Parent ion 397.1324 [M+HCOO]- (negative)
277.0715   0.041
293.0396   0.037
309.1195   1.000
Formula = C18H22ClFN2O2
Fragments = 309.1195 C16H19ClFN2O-
Smiles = CC(=O)NC(CC1CCC1)C(=O)NC1CC1c1ccc(Cl)c(F)c1
Instrument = Bruker timsTOF Pro 2
Collision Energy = stepped 40/60 eV
Ccs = 283.1
